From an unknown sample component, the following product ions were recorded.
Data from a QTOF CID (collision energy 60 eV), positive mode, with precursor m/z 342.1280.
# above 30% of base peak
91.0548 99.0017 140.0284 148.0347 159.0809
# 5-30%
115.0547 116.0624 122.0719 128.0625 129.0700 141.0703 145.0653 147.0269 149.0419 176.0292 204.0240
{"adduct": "[M+H]+", "formula": "C18H19N3O2S", "groups": "thioether; benzene ring", "smiles": "C=CCn1c(C)nnc1SCc1cc(=O)oc2cc(C)c(C)cc12"}
